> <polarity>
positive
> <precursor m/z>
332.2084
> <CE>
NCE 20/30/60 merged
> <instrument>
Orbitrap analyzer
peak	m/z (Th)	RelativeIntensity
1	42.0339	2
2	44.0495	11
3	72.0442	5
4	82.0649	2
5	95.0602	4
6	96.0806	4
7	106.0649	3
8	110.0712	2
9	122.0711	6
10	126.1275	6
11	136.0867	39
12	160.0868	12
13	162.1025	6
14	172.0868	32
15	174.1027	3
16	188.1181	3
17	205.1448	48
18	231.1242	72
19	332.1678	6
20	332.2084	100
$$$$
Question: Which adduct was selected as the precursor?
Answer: [M+H]+
Question: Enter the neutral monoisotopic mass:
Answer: 331.2008
Question: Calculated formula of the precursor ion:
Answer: C17H26N5O2+
Question: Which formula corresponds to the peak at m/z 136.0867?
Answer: C7H10N3+
Question: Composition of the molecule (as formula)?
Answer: C17H25N5O2
Question: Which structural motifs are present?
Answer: aniline nitrogen, urea, pyrrolidine, pyrimidine
Question: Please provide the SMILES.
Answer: Cc1ccnc(N2CC3CN(C(=O)NC4CCOCC4)CC3C2)n1
